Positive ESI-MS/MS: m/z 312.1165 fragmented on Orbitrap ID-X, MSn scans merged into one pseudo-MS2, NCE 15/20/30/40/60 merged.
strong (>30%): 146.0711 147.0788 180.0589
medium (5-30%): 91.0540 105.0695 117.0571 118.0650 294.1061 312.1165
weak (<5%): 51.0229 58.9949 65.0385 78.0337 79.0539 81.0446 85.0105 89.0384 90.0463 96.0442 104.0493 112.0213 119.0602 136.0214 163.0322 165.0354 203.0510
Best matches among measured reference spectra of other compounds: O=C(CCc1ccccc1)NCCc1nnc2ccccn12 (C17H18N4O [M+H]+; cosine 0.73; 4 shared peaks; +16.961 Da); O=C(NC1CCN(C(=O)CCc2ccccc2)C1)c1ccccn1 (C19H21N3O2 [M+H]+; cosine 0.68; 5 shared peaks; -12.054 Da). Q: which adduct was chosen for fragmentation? [M+H]+. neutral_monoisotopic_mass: 311.1092. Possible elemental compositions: C17H17N3OS (0.0 ppm), C9H19ClFN7S (-1.0 ppm), C16H19ClFNO2 (+1.2 ppm), C9H21N5O3S2 (+2.1 ppm); 18 CHNOPSFCl formulas within 5 ppm. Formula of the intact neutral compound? C17H17N3OS. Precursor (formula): C17H18N3OS+. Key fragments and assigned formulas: 180.0589 C8H10N3S+; 105.0695 C8H9+; 91.0540 C7H7+. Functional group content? amide; benzene ring; thiophene; pyrazole. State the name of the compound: N-[2-METHYL-5-(1H-PYRAZOL-5-YL)THIOPHEN-3-YL]-3-PHENYLPROPANAMIDE. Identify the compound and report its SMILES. c1ccccc1CCC(=O)Nc1cc(-c2ccn[nH]2)sc1C.
